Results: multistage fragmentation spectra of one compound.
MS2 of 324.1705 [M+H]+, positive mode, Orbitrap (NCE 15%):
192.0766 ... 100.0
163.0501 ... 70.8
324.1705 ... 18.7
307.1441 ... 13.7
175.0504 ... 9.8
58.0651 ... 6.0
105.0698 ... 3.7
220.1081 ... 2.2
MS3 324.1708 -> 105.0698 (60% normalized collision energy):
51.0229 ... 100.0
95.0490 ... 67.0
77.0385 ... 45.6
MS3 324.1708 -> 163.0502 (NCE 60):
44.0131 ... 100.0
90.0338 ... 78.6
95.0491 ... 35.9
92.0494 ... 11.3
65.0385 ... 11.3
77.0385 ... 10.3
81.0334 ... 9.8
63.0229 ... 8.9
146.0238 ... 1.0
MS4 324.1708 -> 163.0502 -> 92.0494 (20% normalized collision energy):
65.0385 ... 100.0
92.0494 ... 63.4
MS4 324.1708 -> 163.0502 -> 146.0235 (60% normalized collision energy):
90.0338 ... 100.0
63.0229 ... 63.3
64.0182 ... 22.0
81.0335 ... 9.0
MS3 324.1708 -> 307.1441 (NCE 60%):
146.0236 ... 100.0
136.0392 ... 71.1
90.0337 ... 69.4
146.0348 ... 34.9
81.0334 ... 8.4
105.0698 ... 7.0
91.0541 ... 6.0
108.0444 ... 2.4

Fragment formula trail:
C19H22N3O2+ -(C11H15N)-> C8H7N2O2+ -(C2HNO2)-> C6H6N+
C19H22N3O2+ -(C11H15N)-> C8H7N2O2+ -(H3N)-> C8H4NO2+
C19H22N3O2+ -(H3N)-> C19H19N2O2+
Chemical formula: C19H21N3O2
Give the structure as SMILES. CC1(C)CN(C(=O)Nc2cccc(C(N)=O)c2)C1c1ccccc1
